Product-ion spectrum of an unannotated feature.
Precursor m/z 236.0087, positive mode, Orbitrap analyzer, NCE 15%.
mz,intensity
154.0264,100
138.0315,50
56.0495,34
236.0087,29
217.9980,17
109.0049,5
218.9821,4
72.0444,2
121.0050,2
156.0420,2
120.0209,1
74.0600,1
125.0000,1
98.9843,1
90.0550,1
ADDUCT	[M+H]+
NEUTRAL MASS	235.0011
NEUTRAL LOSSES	H2O (water) to 217.9980, H3O4P (phosphoric acid) to 138.0315
FORMULA	C3H11NO7P2
RDBE	0
SMILES	NCCC(O)(P(=O)(O)O)P(=O)(O)O
NAME	Pamidronic acid
